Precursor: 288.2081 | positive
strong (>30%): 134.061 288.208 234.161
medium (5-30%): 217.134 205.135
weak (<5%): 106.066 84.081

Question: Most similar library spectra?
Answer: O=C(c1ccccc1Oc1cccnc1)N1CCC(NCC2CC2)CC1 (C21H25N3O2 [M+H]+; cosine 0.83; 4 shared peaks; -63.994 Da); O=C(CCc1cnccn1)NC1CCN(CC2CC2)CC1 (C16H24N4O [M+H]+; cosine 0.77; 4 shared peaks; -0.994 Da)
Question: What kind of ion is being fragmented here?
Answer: [M+H]+
Question: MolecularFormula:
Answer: C17H25N3O
Question: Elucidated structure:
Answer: c1(C)ccc(C(=O)N2CCC(NCC3CC3)CC2)c(C)n1
Question: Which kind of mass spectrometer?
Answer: Bruker timsTOF Pro 2
Question: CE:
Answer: 20 eV
